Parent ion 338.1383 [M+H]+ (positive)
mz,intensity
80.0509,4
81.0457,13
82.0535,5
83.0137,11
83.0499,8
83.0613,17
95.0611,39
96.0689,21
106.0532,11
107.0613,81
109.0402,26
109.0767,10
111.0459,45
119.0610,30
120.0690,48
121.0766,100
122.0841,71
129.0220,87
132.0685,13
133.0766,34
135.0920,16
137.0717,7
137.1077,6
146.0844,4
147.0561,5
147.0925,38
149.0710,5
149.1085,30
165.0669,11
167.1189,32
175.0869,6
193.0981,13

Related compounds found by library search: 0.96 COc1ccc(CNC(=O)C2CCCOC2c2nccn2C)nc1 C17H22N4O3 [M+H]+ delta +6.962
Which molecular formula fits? C15H20ClN5O2
Resolved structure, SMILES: Cn1cc(Cl)c(CNC(=O)C2CCCOC2c2nccn2C)n1
MS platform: Bruker timsTOF Pro 2
Energy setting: 60 eV
CCS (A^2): 178.7
